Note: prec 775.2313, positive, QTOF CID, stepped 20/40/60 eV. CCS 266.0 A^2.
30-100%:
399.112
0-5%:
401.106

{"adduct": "[2M+Na]+", "formula": "C17H20N4O4S"}
